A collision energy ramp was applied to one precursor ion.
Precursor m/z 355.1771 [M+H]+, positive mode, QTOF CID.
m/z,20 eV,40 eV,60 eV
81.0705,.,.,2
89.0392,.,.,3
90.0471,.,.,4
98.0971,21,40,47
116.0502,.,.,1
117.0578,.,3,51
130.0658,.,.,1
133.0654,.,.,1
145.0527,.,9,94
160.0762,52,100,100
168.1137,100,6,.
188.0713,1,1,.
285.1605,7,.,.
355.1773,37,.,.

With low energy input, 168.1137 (C8H14N3O+) is the prominent product ion; with high energy input, 160.0762 (C10H10NO+) is.
1. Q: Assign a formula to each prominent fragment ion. 168.1137 C8H14N3O+; 160.0762 C10H10NO+; 117.0578 C8H7N+; 98.0971 C6H12N+
2. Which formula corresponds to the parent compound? C19H22N4O3
3. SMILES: COc1ccc2[nH]cc(CC(=O)N3CCCCCC3c3ncon3)c2c1
